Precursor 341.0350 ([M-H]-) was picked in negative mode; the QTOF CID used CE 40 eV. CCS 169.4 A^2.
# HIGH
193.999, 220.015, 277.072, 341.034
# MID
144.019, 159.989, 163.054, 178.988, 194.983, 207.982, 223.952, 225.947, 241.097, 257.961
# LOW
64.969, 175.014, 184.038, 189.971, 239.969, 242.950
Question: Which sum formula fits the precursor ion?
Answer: C12H13ClF3N2O2S-
Question: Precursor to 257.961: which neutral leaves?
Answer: C5H9N
Question: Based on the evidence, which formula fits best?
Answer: C12H14ClF3N2O2S
Question: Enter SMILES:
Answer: C1CC(NS(=O)(=O)c2ccc(Cl)c(C(F)(F)F)c2)CCN1
